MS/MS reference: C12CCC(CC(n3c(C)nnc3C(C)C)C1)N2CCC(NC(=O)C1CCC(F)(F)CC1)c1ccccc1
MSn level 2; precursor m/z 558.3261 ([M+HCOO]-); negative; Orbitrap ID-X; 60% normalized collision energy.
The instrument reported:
+++ >30%: 124.088 [C6H10N3-]
++ 5-30%: 44.998 52.019 [C3H2N-]
+ <5%: 102.034 [C7H4N-]
